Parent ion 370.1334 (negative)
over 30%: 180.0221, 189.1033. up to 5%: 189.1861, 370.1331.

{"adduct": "[M-H]-", "neutral_mass": "371.1401", "formula": "C20H22ClN3O2", "groups": "amide; tertiary amine; benzene ring; pyrrolidine; aryl chloride", "smiles": "O=C(CCN1CCCC1C(=O)Nc1ccccc1)Nc1cccc(Cl)c1", "instrument": "Bruker timsTOF Pro 2", "collision_energy": "20 eV", "ccs": "190.0"}
